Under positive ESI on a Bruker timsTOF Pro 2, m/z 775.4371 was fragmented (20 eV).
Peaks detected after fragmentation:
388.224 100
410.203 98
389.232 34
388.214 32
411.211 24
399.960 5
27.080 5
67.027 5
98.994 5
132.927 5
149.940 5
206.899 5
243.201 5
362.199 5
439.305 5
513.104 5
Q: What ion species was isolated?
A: [2M+H]+
Q: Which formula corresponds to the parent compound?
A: C21H29N3O4
Q: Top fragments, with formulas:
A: 388.224 C21H30N3O4+
Q: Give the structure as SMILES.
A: COc1cc2c(cc1OC)CN(CC(=O)N1CC(NC(=O)C3CCC3)C1)CC2
Q: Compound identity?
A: N-{1-[2-(6,7-dimethoxy-1,2,3,4-tetrahydroisoquinolin-2-yl)acetyl]azetidin-3-yl}cyclobutanecarboxamide
